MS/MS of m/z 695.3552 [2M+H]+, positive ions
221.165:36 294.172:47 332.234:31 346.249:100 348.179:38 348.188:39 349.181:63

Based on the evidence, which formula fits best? C20H21N5O
Fragmentation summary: 348.179 C20H22N5O+; 294.172 C17H20N5+
Report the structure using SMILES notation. CCc1nnc2n1CCN(C(=O)c1ccc(-c3ccccc3)nc1C)C2
MS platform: Bruker timsTOF Pro 2
Collision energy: 40 eV
CCS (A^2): 251.4
